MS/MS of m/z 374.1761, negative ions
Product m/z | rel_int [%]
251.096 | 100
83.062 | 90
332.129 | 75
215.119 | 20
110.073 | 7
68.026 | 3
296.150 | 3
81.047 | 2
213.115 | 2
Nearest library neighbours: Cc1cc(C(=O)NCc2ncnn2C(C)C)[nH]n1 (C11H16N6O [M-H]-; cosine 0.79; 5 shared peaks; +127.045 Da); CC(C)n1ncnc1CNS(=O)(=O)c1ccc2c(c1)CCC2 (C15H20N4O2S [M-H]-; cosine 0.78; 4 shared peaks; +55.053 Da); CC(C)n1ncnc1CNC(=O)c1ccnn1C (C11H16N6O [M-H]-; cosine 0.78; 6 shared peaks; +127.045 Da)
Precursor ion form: [M-H]-
Composition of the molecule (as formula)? C19H26ClN5O
Identify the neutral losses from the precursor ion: C3H6 (propene) to 332.129
Structure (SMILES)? CC1CCCCN1C(=O)c1ccc(NCc2ncnn2C(C)C)cc1Cl
MS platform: Bruker timsTOF Pro 2
CE: 40 eV
CCS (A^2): 196.6
